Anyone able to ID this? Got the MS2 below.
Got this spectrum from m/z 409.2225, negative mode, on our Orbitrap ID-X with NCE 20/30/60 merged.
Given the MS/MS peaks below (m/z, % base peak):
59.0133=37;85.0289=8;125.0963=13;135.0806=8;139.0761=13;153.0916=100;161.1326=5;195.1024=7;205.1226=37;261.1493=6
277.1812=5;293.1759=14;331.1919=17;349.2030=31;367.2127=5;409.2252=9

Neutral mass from [M-H]-: 409.2225 + 1.0073 = 410.2298 Da.
Entry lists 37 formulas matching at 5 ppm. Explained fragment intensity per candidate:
C22H34O7 -1.7 ppm, 100%
C13H28F2N10O3 -3.9 ppm, 100%
C23H30N4O3 -4.9 ppm, 100%
Tied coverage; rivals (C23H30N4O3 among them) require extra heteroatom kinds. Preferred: C22H34O7, -1.7 ppm, RDBE 6.
How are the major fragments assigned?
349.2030 C20H29O5-, loss of acetic acid (C2H4O2)
331.1919 C20H27O4-, loss of C2H6O3
293.1759 C17H25O4-, loss of C5H8O3
205.1226 C13H17O2-, loss of C9H16O5
153.0916 C9H13O2-, loss of C13H20O5
139.0761 C8H11O2-, loss of C14H22O5
59.0133 C2H3O2-, loss of C20H30O5; acetate or sugar cross-ring ion
Origin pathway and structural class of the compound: Terpenoids / Diterpenoids / Labdane diterpenoids
Where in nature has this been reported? Excoecaria cochinchinensis
Compound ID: Isoforskolin; molecular formula C22H34O7; SMILES C=CC1(C)CC(=O)C2(O)C(C)(O1)C(O)C(OC(C)=O)C1C(C)(C)CCC(O)C12C
